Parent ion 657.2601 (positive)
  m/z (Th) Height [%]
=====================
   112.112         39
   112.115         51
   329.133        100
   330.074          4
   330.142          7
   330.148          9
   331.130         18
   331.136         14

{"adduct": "[2M+H]+", "neutral_mass": "328.1279", "formula": "C15H24N2O2S2", "precursor_ion": "C30H49N4O4S4+", "fragments": "112.112 C7H14N+", "groups": "tertiary amine, sulfonamide, thioether, benzene ring, piperidine", "smiles": "CSc1ccccc1S(=O)(=O)N(C)CC1CCN(C)CC1", "instrument": "Bruker timsTOF Pro 2", "collision_energy": "20/40/60 eV combined"}
